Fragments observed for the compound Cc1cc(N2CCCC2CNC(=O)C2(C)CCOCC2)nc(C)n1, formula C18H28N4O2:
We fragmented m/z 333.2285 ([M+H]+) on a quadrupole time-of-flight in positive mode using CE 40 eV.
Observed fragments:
Peak m/z, RA, annotation
333.2292, 100, C18H29N4O2+
190.1344, 71, C11H16N3+
136.0875, 35, C7H10N3+
99.0811, 28, C6H11O+
207.1610, 13, C11H19N4+
81.0707, 13, C6H9+
149.0960, 11, C10H13O+
177.1265, 10, 
162.1030, 6, C9H12N3+
